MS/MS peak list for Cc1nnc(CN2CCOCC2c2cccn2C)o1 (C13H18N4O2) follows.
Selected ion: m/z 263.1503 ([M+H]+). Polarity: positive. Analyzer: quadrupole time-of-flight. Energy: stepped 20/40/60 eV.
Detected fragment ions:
80.0496 = 6 C5H6N+
81.0580 = 5 C5H7N+
82.0654 = 5 C5H8N+
85.0404 = 5 C3H5N2O+
94.0660 = 38 C6H8N+
96.0815 = 21 C6H10N+
106.0657 = 5 C7H8N+
124.0763 = 100 C7H10NO+
140.0823 = 69 C6H10N3O+
166.1087 = 5 C9H14N2O+
168.0769 = 37 C7H10N3O2+
179.1182 = 16 C10H15N2O+
Ion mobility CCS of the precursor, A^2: 155.5
